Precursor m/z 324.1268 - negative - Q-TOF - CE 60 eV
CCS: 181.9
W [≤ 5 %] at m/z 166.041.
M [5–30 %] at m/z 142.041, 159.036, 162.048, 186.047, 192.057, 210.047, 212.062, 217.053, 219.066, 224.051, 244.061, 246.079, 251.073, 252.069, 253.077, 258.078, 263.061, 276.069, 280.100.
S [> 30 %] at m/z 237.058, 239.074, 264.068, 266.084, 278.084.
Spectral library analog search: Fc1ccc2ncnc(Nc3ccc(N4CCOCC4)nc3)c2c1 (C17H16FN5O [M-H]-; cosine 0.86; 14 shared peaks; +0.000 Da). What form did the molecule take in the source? [M-H]-. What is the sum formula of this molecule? C17H16FN5O. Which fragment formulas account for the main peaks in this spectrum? 278.084 C15H9FN5-; 266.084 C14H9FN5-; 237.058 C13H6FN4-. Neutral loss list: C4H9NO (morpholine) to 237.058. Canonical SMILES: c1cc(N2CCOCC2)ncc1Nc1ncnc2c(F)cccc12.
